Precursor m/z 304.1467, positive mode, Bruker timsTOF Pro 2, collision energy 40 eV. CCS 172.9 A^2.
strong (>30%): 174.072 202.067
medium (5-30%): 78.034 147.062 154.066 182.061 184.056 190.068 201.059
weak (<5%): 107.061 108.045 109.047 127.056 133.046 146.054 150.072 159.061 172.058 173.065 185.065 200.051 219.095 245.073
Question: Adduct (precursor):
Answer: [M+H]+
Question: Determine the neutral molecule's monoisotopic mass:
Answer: 303.1383
Question: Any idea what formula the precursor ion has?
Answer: C16H19FN3O2+
Question: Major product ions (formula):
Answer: 202.067 C12H9FNO+; 201.059 C12H8FNO+; 190.068 C11H9FNO+; 185.065 C12H8FN+; 184.056 C12H7FN+; 174.072 C11H9FN+; 78.034 C5H4N+
Question: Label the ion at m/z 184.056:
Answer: C12H7FN+
Question: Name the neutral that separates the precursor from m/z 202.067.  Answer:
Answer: C4H10N2O
Question: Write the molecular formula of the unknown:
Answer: C16H18FN3O2
Question: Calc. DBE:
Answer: 9
Question: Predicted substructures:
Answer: urea; benzene ring; pyridine; aryl fluoride
Question: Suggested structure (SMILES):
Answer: CC(C)NC(=O)NCc1cccnc1Oc1cccc(F)c1
